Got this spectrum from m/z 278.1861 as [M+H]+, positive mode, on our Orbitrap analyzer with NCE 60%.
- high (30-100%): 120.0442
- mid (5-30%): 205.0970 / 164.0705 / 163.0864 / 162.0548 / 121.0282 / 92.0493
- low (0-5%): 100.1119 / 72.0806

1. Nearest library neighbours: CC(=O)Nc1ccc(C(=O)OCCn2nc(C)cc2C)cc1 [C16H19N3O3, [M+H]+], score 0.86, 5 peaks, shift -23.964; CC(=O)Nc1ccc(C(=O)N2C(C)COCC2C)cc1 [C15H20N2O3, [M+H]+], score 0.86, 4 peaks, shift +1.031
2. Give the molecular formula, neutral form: C15H23N3O2
3. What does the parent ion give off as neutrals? C4H11N (diethylamine) to 205.0970
4. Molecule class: Benzene and substituted derivatives / Benzoic acids and derivatives
5. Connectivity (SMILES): CCN(CC)CCNC(=O)c1ccc(NC(C)=O)cc1
6. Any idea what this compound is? N-Acetylprocainamide
